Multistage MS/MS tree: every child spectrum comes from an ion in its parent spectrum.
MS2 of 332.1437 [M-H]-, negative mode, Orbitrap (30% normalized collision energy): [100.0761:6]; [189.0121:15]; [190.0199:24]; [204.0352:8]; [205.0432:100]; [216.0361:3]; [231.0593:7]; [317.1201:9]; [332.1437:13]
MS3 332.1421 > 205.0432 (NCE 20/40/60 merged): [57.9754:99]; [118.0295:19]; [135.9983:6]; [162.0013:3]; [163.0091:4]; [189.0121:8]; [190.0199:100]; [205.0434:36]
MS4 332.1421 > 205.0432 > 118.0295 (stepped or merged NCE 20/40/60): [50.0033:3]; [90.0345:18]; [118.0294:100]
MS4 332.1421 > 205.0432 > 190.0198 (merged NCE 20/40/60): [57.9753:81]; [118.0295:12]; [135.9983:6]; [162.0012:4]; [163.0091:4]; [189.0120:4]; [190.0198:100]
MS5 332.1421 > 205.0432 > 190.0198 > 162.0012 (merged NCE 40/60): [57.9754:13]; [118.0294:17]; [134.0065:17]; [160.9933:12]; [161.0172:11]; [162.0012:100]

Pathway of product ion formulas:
C17H22N3O2S- -(C7H13NO)-> C10H9N2OS- -(CH3)-> C9H6N2OS- -(CH2N)-> C8H4NOS-
{"formula": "C17H23N3O2S", "name": "N-(2-((5-(4-methoxyphenyl)-1H-imidazol-2-yl)thio)ethyl)pivalamide", "smiles": "c1nc(SCCNC(=O)C(C)(C)C)[nH]c1-c1ccc(OC)cc1"}
